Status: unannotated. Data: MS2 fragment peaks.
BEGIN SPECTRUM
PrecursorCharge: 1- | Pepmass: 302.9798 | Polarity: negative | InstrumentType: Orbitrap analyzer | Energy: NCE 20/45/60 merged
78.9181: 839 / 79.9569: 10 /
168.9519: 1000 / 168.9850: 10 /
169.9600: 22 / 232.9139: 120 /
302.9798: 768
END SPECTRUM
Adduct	[M-H]-
Formula	C10H13BrN2O2S
Class	Sulfanilides
Smiles	O=S(=O)(Nc1ccc(Br)cc1)N1CCCC1
